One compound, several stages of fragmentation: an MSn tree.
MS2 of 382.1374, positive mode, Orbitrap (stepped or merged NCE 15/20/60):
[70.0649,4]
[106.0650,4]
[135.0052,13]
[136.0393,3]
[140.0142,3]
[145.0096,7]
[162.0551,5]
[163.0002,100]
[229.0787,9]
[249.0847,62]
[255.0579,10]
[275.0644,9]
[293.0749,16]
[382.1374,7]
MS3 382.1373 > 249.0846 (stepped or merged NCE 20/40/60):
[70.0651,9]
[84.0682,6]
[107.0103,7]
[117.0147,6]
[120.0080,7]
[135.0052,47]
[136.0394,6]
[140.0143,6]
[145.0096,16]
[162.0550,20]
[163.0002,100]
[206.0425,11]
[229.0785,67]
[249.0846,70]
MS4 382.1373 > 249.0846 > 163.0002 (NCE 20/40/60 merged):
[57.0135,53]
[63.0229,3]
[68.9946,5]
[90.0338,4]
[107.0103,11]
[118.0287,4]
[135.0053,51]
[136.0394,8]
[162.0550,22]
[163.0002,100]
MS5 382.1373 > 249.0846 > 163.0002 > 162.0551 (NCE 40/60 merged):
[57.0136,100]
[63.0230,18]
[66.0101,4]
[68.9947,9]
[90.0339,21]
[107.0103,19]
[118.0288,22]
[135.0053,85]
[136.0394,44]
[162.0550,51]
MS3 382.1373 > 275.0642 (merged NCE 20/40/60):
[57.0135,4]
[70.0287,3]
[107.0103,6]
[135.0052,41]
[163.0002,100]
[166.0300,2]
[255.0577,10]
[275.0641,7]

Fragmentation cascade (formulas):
C18H19F3N3O3+ -(C8H7NO)-> C10H12F3N2O2+ -(C4H10N2)-> C6H2F3O2+
C18H19F3N3O3+ -(C7H9N)-> C11H10F3N2O3+
- Precursor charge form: [M+H]+
- Which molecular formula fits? C18H18F3N3O3
- Candidate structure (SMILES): Cc1ccc(NC(=O)N2CCN(C(=O)c3ccoc3C(F)(F)F)CC2)cc1
